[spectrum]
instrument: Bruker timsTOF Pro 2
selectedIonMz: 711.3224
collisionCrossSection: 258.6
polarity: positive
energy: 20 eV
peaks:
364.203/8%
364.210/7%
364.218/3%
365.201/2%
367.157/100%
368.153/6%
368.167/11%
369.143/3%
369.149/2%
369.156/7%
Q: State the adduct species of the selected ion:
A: [2M+Na]+
Q: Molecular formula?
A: C18H24N4OS
Q: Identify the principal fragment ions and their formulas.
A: 367.157 C18H24N4NaOS+
Q: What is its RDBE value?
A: 9
